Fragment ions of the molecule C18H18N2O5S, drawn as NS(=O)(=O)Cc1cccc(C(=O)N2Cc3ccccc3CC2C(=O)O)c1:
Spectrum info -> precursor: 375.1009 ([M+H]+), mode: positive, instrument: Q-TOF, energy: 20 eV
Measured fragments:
- 198.0238 / 100
- 329.0952 / 27
- 118.0426 / 23
- 132.0823 / 9
- 98.0624 / 3
Collision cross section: 193.5
